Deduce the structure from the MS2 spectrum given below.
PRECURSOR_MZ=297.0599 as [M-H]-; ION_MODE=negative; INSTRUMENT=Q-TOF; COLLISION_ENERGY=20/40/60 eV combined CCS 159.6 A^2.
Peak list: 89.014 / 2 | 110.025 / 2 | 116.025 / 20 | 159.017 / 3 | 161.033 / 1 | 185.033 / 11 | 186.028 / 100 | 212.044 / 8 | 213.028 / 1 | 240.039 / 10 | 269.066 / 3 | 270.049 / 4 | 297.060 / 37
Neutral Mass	298.0678
Fragments	270.049 C11H7F3N3O2-, 269.066 C11H8F3N4O-, 240.039 C10H5F3N3O-, 212.044 C9H5F3N3-, 186.028 C7H3F3N3-, 185.033 C8H4F3N2-, 159.017 C6H2F3N2-, 116.025 C6H2N3-
Neutral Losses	CHN (hydrogen cyanide) to 270.049, CO (carbon monoxide) to 269.066
Formula	C12H9F3N4O2
Rdbe	9
Smiles	CN1C(=O)CC(Nc2nc(C(F)(F)F)ccc2C#N)C1=O
